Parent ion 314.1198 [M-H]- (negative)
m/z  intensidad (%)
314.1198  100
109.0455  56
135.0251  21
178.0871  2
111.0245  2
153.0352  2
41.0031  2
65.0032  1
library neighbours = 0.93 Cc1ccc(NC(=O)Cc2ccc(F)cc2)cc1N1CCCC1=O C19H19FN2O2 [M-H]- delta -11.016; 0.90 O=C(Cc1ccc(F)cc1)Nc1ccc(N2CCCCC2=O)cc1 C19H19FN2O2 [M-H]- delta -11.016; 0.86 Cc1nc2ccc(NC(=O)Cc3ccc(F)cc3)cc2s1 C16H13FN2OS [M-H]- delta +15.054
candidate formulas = C18H18FNO3 (0.0 ppm), C9H20F2N5O3P (-0.3 ppm), C14H17N7S (+1.5 ppm), C13H21F4NOS (-2.9 ppm), C13H27ClFNS2 (+4.2 ppm); 24 CHNOPSFCl formulas within 5 ppm
formula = C18H18FNO3
groups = amide; benzene ring; aryl fluoride
smiles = O=C(Cc1ccc(F)cc1)Nc1cccc(C2OCCCO2)c1
instrument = Orbitrap ID-X, MSn scans merged into one pseudo-MS2
collision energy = merged NCE 20/30/40/60
